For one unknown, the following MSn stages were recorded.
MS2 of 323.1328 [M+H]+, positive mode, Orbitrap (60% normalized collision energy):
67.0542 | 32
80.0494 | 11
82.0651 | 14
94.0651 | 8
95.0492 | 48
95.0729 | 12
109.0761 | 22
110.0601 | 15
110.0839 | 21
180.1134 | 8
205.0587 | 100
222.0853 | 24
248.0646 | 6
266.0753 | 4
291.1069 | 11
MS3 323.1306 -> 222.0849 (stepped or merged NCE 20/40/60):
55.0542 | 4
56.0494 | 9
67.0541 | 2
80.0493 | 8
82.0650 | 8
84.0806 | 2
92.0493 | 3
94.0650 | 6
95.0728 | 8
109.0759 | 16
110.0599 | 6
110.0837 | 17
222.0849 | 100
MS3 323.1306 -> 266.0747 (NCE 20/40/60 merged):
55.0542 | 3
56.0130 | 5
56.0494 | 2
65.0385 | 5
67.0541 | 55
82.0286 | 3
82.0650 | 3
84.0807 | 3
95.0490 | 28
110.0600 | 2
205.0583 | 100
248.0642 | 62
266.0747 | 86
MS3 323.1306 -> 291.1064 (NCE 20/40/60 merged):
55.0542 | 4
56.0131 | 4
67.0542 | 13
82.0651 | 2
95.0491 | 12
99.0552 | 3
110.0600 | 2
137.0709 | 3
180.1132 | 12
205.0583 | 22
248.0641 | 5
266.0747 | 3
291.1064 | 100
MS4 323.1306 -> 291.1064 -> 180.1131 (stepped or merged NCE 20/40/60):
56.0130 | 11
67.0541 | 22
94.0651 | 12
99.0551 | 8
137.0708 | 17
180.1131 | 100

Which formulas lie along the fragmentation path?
C12H18F3N4O3+ -(C4H7NO2)-> C8H11F3N3O+
C12H18F3N4O3+ -(CH4O)-> C11H14F3N4O2+
formula	C12H17F3N4O3
smiles	COCCNC(=O)N1CCC(c2nnc(C(F)(F)F)o2)CC1
